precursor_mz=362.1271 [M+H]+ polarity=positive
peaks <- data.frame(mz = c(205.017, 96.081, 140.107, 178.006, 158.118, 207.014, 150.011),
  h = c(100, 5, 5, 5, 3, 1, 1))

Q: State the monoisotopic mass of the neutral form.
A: 361.1193
Q: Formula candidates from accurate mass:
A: C18H20ClN3O3 (+1.4 ppm), C12H24FNO8S (-2.3 ppm), C10H21ClFN5O6 (+9.4 ppm); 88 CHNOPSFCl formulas within 10 ppm
Q: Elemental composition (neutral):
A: C18H20ClN3O3
Q: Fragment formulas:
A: 205.017 C10H6ClN2O+; 158.118 C8H16NO2+; 140.107 C8H14NO+; 96.081 C6H10N+
Q: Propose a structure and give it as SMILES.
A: C(CC(=O)O)C1CCCN(C(=O)c2c[nH]nc2-c2cccc(Cl)c2)C1
Q: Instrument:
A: Bruker timsTOF Pro 2
Q: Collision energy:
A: 40 eV
Q: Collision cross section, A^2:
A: 182.7
